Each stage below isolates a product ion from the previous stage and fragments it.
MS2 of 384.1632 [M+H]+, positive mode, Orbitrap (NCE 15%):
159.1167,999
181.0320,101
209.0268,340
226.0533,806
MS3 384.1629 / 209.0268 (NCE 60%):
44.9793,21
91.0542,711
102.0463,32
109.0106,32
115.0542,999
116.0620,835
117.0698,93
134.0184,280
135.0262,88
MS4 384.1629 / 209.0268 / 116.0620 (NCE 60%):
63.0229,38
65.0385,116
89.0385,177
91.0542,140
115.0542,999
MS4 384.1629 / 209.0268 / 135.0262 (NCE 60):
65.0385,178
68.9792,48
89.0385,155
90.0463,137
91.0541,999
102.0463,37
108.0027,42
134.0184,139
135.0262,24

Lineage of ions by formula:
C22H26NO3S+, minus C12H17N gives C10H9O3S+, minus CHO3S gives C9H8+
C22H26NO3S+, minus C12H17N gives C10H9O3S+, minus C2H2O3 gives C8H7S+
Q: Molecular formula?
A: C22H25NO3S
Q: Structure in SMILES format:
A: Cc1cccc(C2(NC(=O)C3CCS(=O)(=O)c4ccccc43)CCCC2)c1
Q: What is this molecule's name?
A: N-[1-(3-methylphenyl)cyclopentyl]-1,1-dioxo-3,4-dihydro-2H-1lambda6-benzothiopyran-4-carboxamide
